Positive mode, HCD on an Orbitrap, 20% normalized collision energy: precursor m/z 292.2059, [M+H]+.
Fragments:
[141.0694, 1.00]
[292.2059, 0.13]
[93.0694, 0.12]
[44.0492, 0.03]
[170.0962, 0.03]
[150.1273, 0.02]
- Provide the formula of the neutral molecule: C21H25N
- Which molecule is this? terbinafine
- Output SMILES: c1(CN(C)CC=CC#CC(C)(C)C)cccc2ccccc12
